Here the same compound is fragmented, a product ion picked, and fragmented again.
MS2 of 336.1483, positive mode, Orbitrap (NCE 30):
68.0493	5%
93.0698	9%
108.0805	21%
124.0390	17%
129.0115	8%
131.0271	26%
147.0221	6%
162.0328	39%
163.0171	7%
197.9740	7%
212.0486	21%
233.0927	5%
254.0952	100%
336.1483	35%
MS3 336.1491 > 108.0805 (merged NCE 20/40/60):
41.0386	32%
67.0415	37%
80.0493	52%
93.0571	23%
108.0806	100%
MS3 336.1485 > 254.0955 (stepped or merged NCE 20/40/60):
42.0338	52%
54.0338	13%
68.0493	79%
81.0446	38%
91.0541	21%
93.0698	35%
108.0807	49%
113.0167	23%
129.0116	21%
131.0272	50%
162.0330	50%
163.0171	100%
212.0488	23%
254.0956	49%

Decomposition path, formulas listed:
C15H22N5O2S+ -(C8H12N4O2S)-> C7H10N+
C15H22N5O2S+ -(C4H6N2)-> C11H16N3O2S+
ADDUCT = [M+H]+
FORMULA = C15H21N5O2S
SMILES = Cc1cnn(C2CC3CCC(C2)N3S(=O)(=O)c2cn(C)cn2)c1
